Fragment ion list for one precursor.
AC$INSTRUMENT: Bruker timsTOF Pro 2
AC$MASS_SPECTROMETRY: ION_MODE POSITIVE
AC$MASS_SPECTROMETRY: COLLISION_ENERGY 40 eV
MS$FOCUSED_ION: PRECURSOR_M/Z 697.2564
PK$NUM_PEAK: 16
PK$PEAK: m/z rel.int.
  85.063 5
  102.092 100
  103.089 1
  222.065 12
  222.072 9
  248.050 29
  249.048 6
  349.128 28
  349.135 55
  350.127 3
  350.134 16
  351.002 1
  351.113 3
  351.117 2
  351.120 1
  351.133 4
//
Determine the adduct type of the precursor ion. [2M+H]+
What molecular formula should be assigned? C16H20N4O3S
Report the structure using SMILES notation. COc1cccc(Cc2nnc(NC(=O)NCC3CCCO3)s2)c1
What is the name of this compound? 3-{5-[(3-methoxyphenyl)methyl]-1,3,4-thiadiazol-2-yl}-1-[(oxolan-2-yl)methyl]urea
